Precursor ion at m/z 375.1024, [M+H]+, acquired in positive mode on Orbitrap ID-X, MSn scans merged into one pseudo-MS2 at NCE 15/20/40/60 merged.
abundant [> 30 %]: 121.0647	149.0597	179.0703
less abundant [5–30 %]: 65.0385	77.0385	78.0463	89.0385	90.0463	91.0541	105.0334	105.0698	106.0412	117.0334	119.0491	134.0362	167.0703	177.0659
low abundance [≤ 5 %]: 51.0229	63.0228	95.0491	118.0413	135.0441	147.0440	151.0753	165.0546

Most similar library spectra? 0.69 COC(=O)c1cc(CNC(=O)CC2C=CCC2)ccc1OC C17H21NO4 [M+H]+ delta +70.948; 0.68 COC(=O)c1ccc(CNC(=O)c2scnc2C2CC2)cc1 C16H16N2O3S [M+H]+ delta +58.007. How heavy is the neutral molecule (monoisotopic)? 374.0936. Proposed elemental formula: C18H18N2O5S. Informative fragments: 105.0334 = benzoyl; 91.0541 = benzyl/tropylium. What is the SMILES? COC(=O)c1ccc(OC)c(CN2C=NS(=O)(=O)c3ccc(C)cc32)c1.
